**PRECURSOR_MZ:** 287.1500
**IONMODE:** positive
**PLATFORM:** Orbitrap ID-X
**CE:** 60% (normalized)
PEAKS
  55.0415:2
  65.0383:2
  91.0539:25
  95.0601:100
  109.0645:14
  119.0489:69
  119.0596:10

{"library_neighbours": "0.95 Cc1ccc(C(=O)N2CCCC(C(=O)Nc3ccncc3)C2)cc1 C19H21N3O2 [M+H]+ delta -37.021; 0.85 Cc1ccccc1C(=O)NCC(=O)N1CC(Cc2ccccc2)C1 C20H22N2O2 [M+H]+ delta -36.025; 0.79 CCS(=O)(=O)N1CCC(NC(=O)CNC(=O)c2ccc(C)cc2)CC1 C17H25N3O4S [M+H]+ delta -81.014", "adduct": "[M+H]+", "neutral_mass": "286.1430", "formula": "C15H18N4O2", "fragments": "119.0489 C8H7O+; 95.0601 C5H7N2+; 91.0539 C7H7+", "smiles": "Cc1ccc(C(=O)NCC(=O)NCc2ccn(C)n2)cc1"}
